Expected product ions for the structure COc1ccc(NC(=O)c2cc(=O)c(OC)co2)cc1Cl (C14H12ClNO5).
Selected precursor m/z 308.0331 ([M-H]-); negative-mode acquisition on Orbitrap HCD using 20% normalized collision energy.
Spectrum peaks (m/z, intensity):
peak_list = [(125.0239, 1000, "C6H5O3-"), (308.0330, 740, "C14H11ClNO5-"), (293.0096, 323, "C13H8ClNO5-"), (110.0005, 103), (169.0138, 33), (156.0217, 30, "C7H7ClNO-"), (143.0345, 22)]
